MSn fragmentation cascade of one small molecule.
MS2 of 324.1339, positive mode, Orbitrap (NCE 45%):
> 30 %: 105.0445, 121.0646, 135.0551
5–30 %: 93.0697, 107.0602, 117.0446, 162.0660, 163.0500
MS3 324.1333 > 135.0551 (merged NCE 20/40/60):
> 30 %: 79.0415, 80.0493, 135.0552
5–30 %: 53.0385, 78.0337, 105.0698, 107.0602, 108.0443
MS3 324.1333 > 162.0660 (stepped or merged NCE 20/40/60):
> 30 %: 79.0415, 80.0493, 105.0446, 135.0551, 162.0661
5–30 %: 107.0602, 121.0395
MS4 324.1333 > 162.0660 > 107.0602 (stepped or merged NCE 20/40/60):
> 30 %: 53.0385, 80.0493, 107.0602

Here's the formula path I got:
C18H18N3O3+ -(C10H10O2)-> C8H8N3O+ -(C2HNO)-> C6H7N2+
1. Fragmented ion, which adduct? [M+H]+
2. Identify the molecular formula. C18H17N3O3
3. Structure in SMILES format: c1(CCC(=O)Nc2cc(-c3cccnc3)no2)ccccc1OC
4. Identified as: 3-(2-METHOXYPHENYL)-N-[3-(PYRIDIN-3-YL)-1,2-OXAZOL-5-YL]PROPANAMIDE
